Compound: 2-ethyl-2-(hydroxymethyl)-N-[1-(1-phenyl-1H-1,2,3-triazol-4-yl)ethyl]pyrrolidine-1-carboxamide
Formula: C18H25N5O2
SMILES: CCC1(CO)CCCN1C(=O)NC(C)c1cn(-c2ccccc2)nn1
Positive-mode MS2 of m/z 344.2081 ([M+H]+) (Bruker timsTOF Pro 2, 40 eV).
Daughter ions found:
mz = 156.1028 155.1185 144.0819 143.0739 138.0923 130.1238 128.1079 128.0501 127.0556 117.0707 115.0549 113.0969 112.1131 110.0972 104.0504 96.0813 95.0863 77.0395 71.0499
norm. int. = 107 23 999 171 42 282 66 29 48 59 38 162 109 47 320 25 136 65 30
ion = [C8H14NO2+] [C8H15N2O+] - - [C8H12NO+] [C7H16NO+] [C7H14NO+] - - - - [C7H13O+] [C7H14N+] [C7H12N+] [C7H6N+] [C6H10N+] [C7H11+] [C6H5+] [C4H7O+]
